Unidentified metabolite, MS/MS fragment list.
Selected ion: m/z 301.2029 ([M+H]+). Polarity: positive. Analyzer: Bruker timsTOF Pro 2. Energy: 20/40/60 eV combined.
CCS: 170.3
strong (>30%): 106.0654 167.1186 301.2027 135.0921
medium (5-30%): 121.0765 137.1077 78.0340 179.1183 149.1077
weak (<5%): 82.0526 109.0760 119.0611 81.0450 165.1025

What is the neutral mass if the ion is [M+H]+? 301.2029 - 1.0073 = 300.1956 Da.
The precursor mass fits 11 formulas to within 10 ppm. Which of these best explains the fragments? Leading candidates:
C14H25FN4O2 -1.8 ppm, 99%
C17H24N4O +2.0 ppm, 100%
C15H29N2O2P -3.5 ppm, 99%
C14H28N4OS -9.2 ppm, 99%
C17H24N4O is favoured by the fragmentation data (+2.0 ppm; RDBE 8).
MS2 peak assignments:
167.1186 C9H15N2O+, loss of C8H10N2
137.1077 C8H13N2+, loss of C9H12N2O
135.0921 C8H11N2+, loss of C9H14N2O
121.0765 C7H9N2+, loss of C10H16N2O
106.0654 C7H8N+, loss of C10H17N3O
Fragment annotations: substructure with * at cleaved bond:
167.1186 *C1CCOC1c1nccn1CC
137.1077 *CNC(C)c1ccccn1
135.0921 *CNC(C)c1ccccn1
121.0765 *NC(C)c1ccccn1
Everything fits {[(2R,3S)-2-(1-ethyl-1H-imidazol-2-yl)oxolan-3-yl]methyl}[1-(pyridin-2-yl)ethyl]amine, C17H24N4O, SMILES CCn1ccnc1C1OCCC1CNC(C)c1ccccn1.
